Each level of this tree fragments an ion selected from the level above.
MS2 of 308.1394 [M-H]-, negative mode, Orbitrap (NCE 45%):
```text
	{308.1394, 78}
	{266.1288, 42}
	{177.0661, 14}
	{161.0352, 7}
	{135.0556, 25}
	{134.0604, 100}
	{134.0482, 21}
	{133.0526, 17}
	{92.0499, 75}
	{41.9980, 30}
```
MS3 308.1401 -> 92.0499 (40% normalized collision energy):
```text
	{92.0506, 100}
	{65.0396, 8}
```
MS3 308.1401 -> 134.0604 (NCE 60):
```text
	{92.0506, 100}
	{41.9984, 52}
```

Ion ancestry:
C18H18N3O2- -(C12H12N2O2)-> C6H6N-
C18H18N3O2- -(C10H10N2O)-> C8H8NO-
What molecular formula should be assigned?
C18H19N3O2
SMILES:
CC(=O)Nc1ccc(C(=O)NCc2ccc(C3CC3)nc2)cc1
What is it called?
N-[(6-cyclopropylpyridin-3-yl)methyl]-4-acetamidobenzamide
